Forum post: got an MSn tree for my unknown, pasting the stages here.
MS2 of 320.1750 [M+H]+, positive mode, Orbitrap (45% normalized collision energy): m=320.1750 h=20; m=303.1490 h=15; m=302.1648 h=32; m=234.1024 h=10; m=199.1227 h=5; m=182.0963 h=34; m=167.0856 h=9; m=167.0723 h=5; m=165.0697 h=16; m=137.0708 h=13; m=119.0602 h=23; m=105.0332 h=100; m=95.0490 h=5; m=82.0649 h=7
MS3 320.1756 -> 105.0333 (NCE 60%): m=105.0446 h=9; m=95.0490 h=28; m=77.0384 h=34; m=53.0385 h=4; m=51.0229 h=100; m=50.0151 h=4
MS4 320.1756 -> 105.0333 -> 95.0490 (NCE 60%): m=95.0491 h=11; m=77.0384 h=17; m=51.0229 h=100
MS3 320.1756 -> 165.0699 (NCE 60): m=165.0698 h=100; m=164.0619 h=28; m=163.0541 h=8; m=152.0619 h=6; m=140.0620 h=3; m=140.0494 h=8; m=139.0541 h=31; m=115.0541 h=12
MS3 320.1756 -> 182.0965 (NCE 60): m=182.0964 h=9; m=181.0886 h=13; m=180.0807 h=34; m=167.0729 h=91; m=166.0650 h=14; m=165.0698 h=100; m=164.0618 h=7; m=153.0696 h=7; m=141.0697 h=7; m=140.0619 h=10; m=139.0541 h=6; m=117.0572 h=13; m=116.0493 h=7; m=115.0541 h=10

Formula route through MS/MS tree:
C20H22N3O+ -(C13H17N3)-> C7H5O+
C20H22N3O+ -(C7H13N3O)-> C13H9+
C20H22N3O+ -(C7H10N2O)-> C13H12N+
{"formula": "C20H21N3O", "smiles": "O=C(NNC1=NC2(CCCC2)Cc2ccccc21)c1ccccc1"}
